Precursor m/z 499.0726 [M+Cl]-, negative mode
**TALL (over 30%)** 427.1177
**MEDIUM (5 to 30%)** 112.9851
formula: C22H18Cl2N8
precursor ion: C22H18Cl3N8-
fragments: 427.1177 C22H16ClN8-
smiles: c1cc(Cl)cc(Cl)c1-c1nc(NCCNc2ccc(C#N)cn2)ncc1-c1ncc(C)[nH]1
instrument: Orbitrap ID-X
collision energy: NCE 20
